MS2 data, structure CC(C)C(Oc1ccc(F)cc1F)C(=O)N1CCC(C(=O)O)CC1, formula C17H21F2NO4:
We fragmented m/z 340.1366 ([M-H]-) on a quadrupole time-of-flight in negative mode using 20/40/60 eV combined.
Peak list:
340.1369[1.00] "C17H20F2NO4-",
129.0162[0.71] "C6H3F2O-",
128.0716[0.09] "C6H10NO2-",
233.0857[0.09] "C13H12FNO2-",
89.0038[0.08] "C6HO-",
208.0778[0.06] "C11H11FNO2-",
109.0096[0.05] "C6H2FO-",
211.0581[0.03] "C11H9F2O2-",
93.0151[0.03] "C6H2F-",
164.0147[0.03]
Collision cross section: 181.4
